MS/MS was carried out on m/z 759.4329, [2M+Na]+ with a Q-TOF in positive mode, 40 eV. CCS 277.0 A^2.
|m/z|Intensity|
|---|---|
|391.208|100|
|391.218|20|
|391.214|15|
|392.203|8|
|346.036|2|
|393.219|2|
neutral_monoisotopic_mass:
368.2212
Elemental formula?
C21H28N4O2
Q: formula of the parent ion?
C42H56N8NaO4+
